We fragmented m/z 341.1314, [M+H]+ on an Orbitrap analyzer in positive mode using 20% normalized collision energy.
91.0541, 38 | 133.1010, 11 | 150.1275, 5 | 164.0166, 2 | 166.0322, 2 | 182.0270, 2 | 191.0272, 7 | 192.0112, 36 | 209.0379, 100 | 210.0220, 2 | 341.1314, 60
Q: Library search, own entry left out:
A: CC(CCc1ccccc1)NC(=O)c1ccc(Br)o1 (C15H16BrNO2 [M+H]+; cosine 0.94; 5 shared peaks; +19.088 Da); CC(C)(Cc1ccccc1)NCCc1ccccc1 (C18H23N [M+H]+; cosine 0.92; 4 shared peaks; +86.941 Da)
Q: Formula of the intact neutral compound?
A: C19H20N2O2S
Q: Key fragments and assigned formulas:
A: 209.0379 C9H9N2O2S+, 192.0112 C9H6NO2S+, 191.0272 C9H7N2OS+, 133.1010 C10H13+, 91.0541 C7H7+
Q: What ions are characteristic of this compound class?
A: 91.0541 = benzyl/tropylium
Q: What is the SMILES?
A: c1c(CC(=O)NC(C)CCc2ccccc2)noc1-c1cccs1
